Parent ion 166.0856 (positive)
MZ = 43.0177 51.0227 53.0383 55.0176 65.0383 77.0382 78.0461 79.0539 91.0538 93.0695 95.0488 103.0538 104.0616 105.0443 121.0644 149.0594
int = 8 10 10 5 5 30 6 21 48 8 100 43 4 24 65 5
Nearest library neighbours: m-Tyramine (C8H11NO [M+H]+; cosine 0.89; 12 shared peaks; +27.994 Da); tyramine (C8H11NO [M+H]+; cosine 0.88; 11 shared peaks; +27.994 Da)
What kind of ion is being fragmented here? [M+H]+
Mass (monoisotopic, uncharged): 165.0790
What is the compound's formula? C9H11NO2
For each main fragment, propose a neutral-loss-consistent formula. 121.0644 C8H9O+, 103.0538 C8H7+, 95.0488 C6H7O+, 93.0695 C7H9+, 91.0538 C7H7+, 79.0539 C6H7+, 78.0461 C6H6+, 77.0382 C6H5+
Telltale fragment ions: 91.0538 = benzyl/tropylium, 77.0382 = phenyl
Groups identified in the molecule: carboxylic acid, primary amine, benzene ring
Report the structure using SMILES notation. Cc1ccc(C(=O)O)cc1CN
Instrument: Orbitrap ID-X
Which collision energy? NCE 60
